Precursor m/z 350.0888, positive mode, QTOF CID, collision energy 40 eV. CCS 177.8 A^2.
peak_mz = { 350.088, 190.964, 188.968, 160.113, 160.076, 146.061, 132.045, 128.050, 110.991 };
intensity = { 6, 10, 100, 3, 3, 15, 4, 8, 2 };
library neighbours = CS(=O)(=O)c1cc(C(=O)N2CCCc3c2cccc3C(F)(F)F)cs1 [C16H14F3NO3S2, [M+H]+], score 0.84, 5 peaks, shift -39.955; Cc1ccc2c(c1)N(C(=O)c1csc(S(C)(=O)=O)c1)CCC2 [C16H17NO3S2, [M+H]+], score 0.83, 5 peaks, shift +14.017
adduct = [M+H]+
formula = C17H19NO3S2
rdbe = 9
groups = amide, sulfone, benzene ring, thiophene
smiles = CC1CCCN(C(=O)c2csc(S(C)(=O)=O)c2)c2ccccc21
name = 1-(5-methanesulfonylthiophene-3-carbonyl)-5-methyl-2,3,4,5-tetrahydro-1H-1-benzazepine
